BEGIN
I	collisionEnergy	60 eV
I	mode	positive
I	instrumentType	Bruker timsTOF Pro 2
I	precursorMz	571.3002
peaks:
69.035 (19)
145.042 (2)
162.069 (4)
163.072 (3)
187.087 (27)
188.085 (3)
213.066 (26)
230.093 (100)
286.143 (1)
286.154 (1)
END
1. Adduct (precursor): [2M+H]+
2. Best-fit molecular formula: C16H19N3O2
3. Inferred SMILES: CC(C)(C)NC(=O)c1cccc(-c2noc(C3CC3)n2)c1
